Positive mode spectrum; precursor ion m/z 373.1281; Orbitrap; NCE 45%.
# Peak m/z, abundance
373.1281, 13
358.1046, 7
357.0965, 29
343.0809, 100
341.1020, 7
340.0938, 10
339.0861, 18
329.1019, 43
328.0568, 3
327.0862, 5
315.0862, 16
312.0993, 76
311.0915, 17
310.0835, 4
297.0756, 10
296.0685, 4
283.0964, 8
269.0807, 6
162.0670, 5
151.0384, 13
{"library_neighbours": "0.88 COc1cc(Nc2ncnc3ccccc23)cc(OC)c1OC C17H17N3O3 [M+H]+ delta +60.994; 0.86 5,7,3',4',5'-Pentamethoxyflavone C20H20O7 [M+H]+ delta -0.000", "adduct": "[M+H]+", "formula": "C20H20O7", "fragments": "357.0965 C19H17O7+; 343.0809 C18H15O7+; 339.0861 C19H15O6+; 329.1019 C18H17O6+; 312.0993 C18H16O5+", "np_class": "Shikimates and Phenylpropanoids > Flavonoids", "smiles": "COc1ccc(-c2cc(=O)c3c(OC)c(OC)c(OC)cc3o2)cc1OC", "name": "Sinensetin", "reported_from": "Citrus reticulata, Citrus deliciosa, Orthosiphon grandiflorus, Orthosiphon aristatus, among others"}
